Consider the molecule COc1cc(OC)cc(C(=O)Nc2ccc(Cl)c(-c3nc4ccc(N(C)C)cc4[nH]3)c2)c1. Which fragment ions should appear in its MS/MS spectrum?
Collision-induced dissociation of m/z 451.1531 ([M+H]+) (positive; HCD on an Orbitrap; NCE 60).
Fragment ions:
Strong (over 30%) | 151.039 [C8H7O3+],165.055 [C9H9O3+],286.098
Medium (5 to 30%) | 155.070,141.055,313.085 [C16H14ClN4O+],435.122 [C23H20ClN4O3+],436.129 [C23H21ClN4O3+]
